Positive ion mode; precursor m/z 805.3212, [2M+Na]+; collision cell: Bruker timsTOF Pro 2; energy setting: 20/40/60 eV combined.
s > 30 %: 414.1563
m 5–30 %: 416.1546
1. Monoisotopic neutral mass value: 391.1663
2. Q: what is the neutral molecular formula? C20H26ClN3O3
3. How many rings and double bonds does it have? 9
